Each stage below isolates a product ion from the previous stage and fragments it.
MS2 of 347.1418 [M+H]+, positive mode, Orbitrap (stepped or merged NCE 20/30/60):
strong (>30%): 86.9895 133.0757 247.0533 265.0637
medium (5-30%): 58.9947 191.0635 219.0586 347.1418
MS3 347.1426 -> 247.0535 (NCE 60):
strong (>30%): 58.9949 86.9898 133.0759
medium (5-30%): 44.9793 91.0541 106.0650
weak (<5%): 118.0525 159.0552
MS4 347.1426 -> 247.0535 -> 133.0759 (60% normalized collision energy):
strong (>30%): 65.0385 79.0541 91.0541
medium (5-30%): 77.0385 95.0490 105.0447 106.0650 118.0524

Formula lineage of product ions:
C18H23N2O3S+ -(C6H12O)-> C12H11N2O2S+ -(C4H2O2S)-> C8H9N2+
So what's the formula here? C18H22N2O3S
Which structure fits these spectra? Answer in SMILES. Cc1ccc(N=C2SC(CC(=O)O)C(=O)N2C2CCCCC2)cc1
